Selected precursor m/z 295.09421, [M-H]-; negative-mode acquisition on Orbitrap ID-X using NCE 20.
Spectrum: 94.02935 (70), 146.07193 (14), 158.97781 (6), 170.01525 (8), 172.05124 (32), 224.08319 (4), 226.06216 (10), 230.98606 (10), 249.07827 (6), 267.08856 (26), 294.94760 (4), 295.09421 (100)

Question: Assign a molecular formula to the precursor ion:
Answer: C14H11N6O2-
Question: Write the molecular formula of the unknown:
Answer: C14H12N6O2
Question: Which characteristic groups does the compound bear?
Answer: amide; benzene ring; pyridine
Question: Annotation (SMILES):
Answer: Cc1nnnn1-c1cccc(NC(=O)c2ccc(=O)[nH]c2)c1
